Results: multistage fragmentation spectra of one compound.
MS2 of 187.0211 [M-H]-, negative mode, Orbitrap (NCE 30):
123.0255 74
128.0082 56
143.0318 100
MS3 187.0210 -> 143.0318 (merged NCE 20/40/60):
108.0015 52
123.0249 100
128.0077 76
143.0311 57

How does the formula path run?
C8H5F2O3- -(CO2)-> C7H5F2O-
Molecular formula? C8H6F2O3. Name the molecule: 2,6-Difluoro-3-methoxybenzoic acid. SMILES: COc1ccc(F)c(C(=O)O)c1F.
